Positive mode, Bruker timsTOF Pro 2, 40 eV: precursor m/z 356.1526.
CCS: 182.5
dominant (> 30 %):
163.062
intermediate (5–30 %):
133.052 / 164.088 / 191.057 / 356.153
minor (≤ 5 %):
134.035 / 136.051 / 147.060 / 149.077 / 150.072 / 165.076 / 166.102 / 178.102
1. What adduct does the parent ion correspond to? [M+H]+
2. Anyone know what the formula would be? C18H18FN5O2
3. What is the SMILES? CC1c2c(F)cccc2CCN1C(=O)Cn1cnc2c(cnn2C)c1=O
